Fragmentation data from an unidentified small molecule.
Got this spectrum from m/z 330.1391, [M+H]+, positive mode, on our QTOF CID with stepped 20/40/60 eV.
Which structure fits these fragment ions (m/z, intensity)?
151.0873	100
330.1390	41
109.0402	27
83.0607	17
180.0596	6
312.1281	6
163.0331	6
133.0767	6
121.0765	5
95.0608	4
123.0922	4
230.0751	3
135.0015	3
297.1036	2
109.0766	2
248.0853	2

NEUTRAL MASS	329.1310
PRECURSOR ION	C16H20N5OS+
FRAGMENTS	312.1281 C16H18N5S+; 180.0596 C8H10N3S+; 163.0331 C8H7N2S+; 151.0873 C8H11N2O+; 133.0767 C8H9N2+; 121.0765 C7H9N2+; 109.0402 C5H5N2O+; 83.0607 C4H7N2+
NEUTRAL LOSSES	H2O (water) to 312.1281
FORMULA	C16H19N5OS
RDBE	10
GROUPS	aniline nitrogen, thiophene, imidazole, pyrimidine
SMILES	CCc1nc(NC2CCOC2c2nccn2C)c2ccsc2n1
